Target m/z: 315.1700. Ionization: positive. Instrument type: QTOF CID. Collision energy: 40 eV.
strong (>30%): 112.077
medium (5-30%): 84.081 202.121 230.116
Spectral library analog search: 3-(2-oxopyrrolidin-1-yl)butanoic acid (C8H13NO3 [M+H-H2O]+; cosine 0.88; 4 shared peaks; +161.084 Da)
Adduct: [M+H-NH3]+
What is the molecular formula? C18H25N3O3
Give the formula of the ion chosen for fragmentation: C18H23N2O3+
Translate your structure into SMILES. CC(C)(NC(=O)C1CCCN(C(=O)Cc2ccccc2)C1)C(N)=O
